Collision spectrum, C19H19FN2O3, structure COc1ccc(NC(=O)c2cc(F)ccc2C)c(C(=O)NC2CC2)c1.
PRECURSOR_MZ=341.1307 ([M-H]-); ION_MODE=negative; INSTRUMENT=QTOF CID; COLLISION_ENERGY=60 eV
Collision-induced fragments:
**TALL [30-100%]** 134.0244
**MEDIUM [5-30%]** 78.0348, 106.0295, 109.0455, 118.0293, 132.0326, 159.0247, 160.0301, 161.0405, 198.0475, 199.0556, 214.0660, 217.0626, 227.0418, 241.0539, 242.0621
